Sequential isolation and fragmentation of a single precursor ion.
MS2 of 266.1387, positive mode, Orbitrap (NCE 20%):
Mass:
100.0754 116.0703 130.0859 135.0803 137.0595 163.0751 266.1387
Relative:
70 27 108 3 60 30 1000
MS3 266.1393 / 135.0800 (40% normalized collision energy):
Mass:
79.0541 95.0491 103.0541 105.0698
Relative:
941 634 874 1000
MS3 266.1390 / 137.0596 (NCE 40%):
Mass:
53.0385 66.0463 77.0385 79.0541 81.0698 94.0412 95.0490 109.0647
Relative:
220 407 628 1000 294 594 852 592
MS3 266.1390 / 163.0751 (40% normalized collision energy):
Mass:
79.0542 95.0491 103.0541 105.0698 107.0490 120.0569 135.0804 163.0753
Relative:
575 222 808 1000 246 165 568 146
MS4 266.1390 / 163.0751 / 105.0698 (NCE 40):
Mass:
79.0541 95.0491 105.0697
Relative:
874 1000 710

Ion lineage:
C14H20NO4+, minus C5H9NO3 gives C9H11O+
C14H20NO4+, minus C6H11NO2 gives C8H9O2+
C14H20NO4+, minus C4H9NO2 gives C10H11O2+, minus C2H2O2 gives C8H9+
Q: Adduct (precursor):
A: [M+H]+
Q: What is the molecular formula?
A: C14H19NO4
Q: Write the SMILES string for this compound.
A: COc1ccc2c(c1)CC(CN1CC(O)C(O)C1)O2
